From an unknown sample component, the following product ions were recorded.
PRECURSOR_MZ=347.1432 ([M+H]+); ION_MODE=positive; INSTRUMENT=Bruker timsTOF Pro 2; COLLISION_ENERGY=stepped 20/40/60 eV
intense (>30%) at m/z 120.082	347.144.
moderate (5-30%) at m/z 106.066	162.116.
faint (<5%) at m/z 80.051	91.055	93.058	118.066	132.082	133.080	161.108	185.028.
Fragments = 162.116 C10H14N2+; 120.082 C8H10N+; 106.066 C7H8N+
Formula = C18H22N2O3S
Rdbe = 9
Smiles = COc1ccc(C)cc1S(=O)(=O)N1CCC(c2ccncc2)CC1
Name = 4-[1-(2-methoxy-5-methylbenzenesulfonyl)piperidin-4-yl]pyridine
